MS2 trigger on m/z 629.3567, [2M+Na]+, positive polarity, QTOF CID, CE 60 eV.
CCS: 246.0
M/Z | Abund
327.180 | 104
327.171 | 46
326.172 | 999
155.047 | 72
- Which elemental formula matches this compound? C18H25NO3
- Ion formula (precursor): C36H50N2NaO6+
- Write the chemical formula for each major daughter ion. 326.172 C18H25NNaO3+, 155.047 C9H8NaO+
- Substructures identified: amide, phenol, benzene ring, piperidine
- Compound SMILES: CC(C)OC1CCN(C(=O)C2CCc3cccc(O)c32)CC1
